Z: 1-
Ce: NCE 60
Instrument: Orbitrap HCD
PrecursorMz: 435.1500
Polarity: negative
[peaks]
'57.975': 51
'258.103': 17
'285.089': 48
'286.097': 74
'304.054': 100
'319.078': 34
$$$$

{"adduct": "[M-H]-", "candidate_formulas": "C23H24N4O3S (+0.8 ppm), C15H23ClF6N6 (-1.0 ppm), C18H27F3N4OS2 (-1.3 ppm), C18H31Cl2N4O2P (+2.5 ppm); 111 CHNOPSFCl formulas within 5 ppm", "formula": "C23H24N4O3S", "fragments": "304.054 C17H10N3OS-, 258.103 C17H12N3-, 57.975 CNS-", "smiles": "COCCNC(=O)CSc1nc2c([nH]c3ccccc32)c(=O)n1-c1cccc(C)c1C"}
